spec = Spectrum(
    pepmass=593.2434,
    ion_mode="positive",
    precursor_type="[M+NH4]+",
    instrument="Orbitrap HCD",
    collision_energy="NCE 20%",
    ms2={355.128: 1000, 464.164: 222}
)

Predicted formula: C31H33N3O6S
Fragment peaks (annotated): 464.164 C25H26N3O4S+
rdbe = 17
Class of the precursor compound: Benzenesulfonamides
Report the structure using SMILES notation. COc1cc(C(=O)NS(=O)(=O)c2ccccc2C)ccc1Cc1cn(C)c2ccc(NC(=O)OC3CCCC3)cc12
Structure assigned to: zafirlukast
